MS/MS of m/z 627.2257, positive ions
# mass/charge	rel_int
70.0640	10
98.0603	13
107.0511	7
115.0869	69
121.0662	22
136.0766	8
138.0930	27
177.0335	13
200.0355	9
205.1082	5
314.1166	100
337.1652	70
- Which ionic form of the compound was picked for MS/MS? [2M+H]+
- State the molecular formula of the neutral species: C13H19N3O4S
- Which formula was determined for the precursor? C26H39N6O8S2+
- Fragment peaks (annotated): 314.1166 C13H20N3O4S+, 138.0930 C8H12NO+, 136.0766 C8H10NO+, 121.0662 C8H9O+, 115.0869 C5H11N2O+, 98.0603 C5H8NO+, 70.0640 C4H8N+
- Canonical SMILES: C1CCC(c2ccco2)N1S(=O)(=O)NCC1CCC(=O)N1
- MS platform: Bruker timsTOF Pro 2
- Which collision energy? 20/40/60 eV combined
- Collision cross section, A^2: 229.8
